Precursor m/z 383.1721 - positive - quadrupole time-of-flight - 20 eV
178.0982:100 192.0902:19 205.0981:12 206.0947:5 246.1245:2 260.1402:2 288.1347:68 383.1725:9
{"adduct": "[M+H]+", "neutral_mass": "382.1641", "formula": "C20H22N4O4", "fragments": "288.1347 C15H18N3O3+, 205.0981 C11H13N2O2+, 192.0902 C10H12N2O2+, 178.0982 C9H12N3O+", "smiles": "c1ccc(=O)n(Cc2ccc(C(=O)N3CCN(Cc4cc(C)no4)CC3)o2)c1"}
